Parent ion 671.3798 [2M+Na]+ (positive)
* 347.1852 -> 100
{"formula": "C19H24N4O", "fragments": "347.1852 C19H24N4NaO+", "instrument": "Bruker timsTOF Pro 2", "collision_energy": "40 eV", "ccs": "244.6"}
